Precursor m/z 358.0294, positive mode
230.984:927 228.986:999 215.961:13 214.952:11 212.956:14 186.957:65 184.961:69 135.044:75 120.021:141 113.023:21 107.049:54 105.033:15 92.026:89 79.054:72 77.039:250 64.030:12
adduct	[M+H]+
neutral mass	357.0212
formula	C14H16BrNO5
fragments	228.986 C9H10BrO2+, 135.044 C8H7O2+, 77.039 C6H5+
smiles	COc1cc(CNC(=O)C2CC2C(=O)O)cc(Br)c1OC
instrument	Bruker timsTOF Pro 2
collision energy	20/40/60 eV combined
ccs	180.0
